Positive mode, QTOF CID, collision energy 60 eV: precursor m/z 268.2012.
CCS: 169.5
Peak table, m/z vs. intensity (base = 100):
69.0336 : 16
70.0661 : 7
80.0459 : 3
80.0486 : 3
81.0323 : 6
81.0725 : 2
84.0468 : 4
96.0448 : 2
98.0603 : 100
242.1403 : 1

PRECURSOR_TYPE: [M+H]+. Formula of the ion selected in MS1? C14H26N3O2+. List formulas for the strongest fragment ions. 98.0603 C5H8NO+; 81.0323 C5H5O+; 80.0486 C5H6N+; 70.0661 C4H8N+; 69.0336 C4H5O+. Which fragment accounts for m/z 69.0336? C4H5O+. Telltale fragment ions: 70.0661 = pyrrolinium (proline/pyrrolidine immonium). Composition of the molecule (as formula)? C14H25N3O2. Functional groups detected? lactam; urea. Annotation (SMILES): C1CCCCCC1CNC(=O)NCC1CNC(=O)C1. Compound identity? 1-(cycloheptylmethyl)-3-[(5-oxopyrrolidin-3-yl)methyl]urea.
